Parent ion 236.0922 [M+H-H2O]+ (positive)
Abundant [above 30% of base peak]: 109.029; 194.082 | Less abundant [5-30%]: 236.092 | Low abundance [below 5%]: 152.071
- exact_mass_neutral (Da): 253.0950
- Candidate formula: C12H15NO5
- Product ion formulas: 194.082 C10H12NO3+, 109.029 C6H5O2+
- Tentative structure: C(=O)(O)CC1COCCN1C(=O)c1occc1C
- Instrument: Bruker timsTOF Pro 2
- Energy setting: 20 eV
- CCS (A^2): 146.2
